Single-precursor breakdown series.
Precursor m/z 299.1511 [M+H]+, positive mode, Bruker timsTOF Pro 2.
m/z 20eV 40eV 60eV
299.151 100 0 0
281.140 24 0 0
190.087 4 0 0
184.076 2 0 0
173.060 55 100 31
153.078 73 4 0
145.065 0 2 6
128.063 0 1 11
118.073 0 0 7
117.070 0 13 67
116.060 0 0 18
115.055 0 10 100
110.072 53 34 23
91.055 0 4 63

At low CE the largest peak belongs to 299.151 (C16H19N4O2+); by high CE, 115.055 (C9H7+) is largest.
1. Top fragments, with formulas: 281.140 C16H17N4O+; 173.060 C11H9O2+; 153.078 C6H9N4O+; 128.063 C10H8+; 117.070 C9H9+; 115.055 C9H7+; 110.072 C5H8N3+
2. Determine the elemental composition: C16H18N4O2
3. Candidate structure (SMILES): Cc1c(C(=O)NCCc2n[nH]c(C)n2)oc2c(C)cccc12
